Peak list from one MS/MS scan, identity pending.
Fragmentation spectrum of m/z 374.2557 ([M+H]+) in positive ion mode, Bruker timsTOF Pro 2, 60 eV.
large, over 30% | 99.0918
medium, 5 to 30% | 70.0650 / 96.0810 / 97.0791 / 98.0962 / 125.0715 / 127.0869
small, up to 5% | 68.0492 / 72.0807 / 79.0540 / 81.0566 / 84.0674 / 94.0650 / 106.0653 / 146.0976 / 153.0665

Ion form [M+H]+; neutral M computed as 374.2557 - 1.0073 = 373.2484.
Of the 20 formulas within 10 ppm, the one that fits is C20H31N5O2 (+1.7 ppm, RDBE 8).
Subformula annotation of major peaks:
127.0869 C6H11N2O+, loss of C14H21N3O
125.0715 C6H9N2O+, loss of C14H23N3O
106.0653 C7H8N+, loss of C13H24N4O2
99.0918 C5H11N2+, loss of C15H21N3O2
98.0962 C6H12N+, loss of C14H20N4O2
96.0810 C6H10N+, loss of C14H22N4O2
70.0650 C4H8N+, loss of C16H24N4O2
Bond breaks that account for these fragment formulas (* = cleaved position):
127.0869 *CN1CCN(C)C(=O)C1
125.0715 *CN1CCN(C)C(=O)C1
106.0653 *CCc1ccccn1
98.0962 *CN1CCC(*)CC1
Pretty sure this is CN1CCN(CC(=O)N(C)C2CCN(CCc3ccccn3)CC2)CC1=O - formula checks out as C20H31N5O2.
